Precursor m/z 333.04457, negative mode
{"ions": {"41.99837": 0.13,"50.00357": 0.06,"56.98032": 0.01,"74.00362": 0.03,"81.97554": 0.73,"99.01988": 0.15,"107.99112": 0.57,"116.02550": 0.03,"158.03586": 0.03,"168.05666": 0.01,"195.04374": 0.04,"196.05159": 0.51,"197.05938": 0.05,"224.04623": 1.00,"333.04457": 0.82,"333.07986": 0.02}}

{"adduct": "[M-H]-", "formula": "C17H10N4O2S", "smiles": "N#Cc1ccsc1C(=O)Nc1ccc2nc(-c3ccco3)[nH]c2c1", "instrument": "Orbitrap ID-X, MSn scans merged into one pseudo-MS2", "collision_energy": "stepped or merged NCE 20/40/45/60"}
